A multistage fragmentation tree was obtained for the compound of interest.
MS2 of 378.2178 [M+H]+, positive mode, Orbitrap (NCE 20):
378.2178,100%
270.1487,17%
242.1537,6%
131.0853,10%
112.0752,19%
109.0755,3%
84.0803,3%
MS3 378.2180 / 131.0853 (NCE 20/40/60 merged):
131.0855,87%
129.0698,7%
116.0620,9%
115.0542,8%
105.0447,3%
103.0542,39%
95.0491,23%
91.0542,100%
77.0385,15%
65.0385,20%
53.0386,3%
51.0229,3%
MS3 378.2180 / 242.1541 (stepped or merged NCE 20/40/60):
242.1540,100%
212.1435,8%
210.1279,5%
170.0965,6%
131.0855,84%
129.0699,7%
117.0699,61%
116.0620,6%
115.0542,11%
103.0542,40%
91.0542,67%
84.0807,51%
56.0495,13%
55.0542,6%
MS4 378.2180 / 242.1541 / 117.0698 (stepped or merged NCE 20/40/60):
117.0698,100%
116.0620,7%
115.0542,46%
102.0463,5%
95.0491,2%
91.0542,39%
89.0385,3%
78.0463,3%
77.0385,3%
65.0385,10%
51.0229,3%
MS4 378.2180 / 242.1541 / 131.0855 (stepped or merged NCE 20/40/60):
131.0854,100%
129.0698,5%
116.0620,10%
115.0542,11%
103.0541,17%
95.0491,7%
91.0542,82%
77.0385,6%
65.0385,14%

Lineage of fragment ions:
C23H28N3O2+, minus C13H17N3O2 gives C10H11+
C23H28N3O2+, minus C7H8N2O gives C16H20NO+, minus C7H11NO gives C9H9+
C23H28N3O2+, minus C7H8N2O gives C16H20NO+, minus C6H9NO gives C10H11+
Molecular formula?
C23H27N3O2
Molecular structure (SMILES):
Cc1ccc(NC(=O)C2CCCN(C(=O)C3(c4ccccc4)CCC3)C2)nc1
